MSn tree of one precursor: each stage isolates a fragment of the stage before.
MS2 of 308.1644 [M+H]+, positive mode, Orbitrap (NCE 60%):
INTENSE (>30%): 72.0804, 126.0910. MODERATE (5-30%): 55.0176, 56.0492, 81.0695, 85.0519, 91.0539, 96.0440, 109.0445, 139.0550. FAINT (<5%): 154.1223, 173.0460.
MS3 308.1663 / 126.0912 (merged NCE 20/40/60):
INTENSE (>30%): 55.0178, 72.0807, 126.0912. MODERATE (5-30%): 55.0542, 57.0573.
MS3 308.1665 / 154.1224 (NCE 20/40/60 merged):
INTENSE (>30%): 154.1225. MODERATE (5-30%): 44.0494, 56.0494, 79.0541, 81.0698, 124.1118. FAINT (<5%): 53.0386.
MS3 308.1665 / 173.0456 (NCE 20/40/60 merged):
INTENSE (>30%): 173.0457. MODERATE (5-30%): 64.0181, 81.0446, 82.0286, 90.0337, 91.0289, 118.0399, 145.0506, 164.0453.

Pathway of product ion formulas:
C17H23FNO3+, minus C10H11FO2 gives C7H12NO+
C17H23FNO3+, minus C8H7FO2 gives C9H16NO+
Q: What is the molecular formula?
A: C17H22FNO3
Q: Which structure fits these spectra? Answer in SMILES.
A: Cc1ccc(F)c(OCC(=O)N2CCOC3CCCCC32)c1
